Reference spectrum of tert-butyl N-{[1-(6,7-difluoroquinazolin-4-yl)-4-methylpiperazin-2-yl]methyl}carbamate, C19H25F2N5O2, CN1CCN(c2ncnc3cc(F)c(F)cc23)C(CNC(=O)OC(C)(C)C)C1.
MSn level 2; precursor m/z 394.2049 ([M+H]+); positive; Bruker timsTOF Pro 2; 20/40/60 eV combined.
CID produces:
277.126 100 C14H15F2N4+
294.153 74 C14H18F2N5+
338.143 74 C15H18F2N5O2+
208.069 43 C10H8F2N3+
220.069 30 C11H8F2N3+
394.206 22 C19H26F2N5O2+
181.058 13
234.084 12 C12H10F2N3+
165.027 11 C8H3F2N2+
99.092 10 C5H11N2+
182.054 8 C8H6F2N3+
167.042 7 C8H5F2N2+
206.053 7 C10H6F2N3+
113.108 5 C6H13N2+
111.093 4 C6H11N2+
70.066 4 C4H8N+
237.094 3 C11H11F2N4+
263.110 3 C13H13F2N4+
96.081 3 C6H10N+
157.098 2 C7H13N2O2+
